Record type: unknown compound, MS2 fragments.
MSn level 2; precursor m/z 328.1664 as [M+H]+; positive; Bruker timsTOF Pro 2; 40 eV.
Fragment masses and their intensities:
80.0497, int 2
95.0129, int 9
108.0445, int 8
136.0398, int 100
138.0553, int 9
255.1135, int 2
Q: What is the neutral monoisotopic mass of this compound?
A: 327.1583
Q: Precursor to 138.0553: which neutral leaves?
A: C11H14N2O
Q: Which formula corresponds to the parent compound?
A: C18H21N3O3
Q: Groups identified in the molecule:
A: amide, methoxy, aniline nitrogen, benzene ring, pyridine, piperazine
Q: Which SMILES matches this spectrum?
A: COc1cccc(N2CCN(C(=O)c3ccc(=O)n(C)c3)CC2)c1
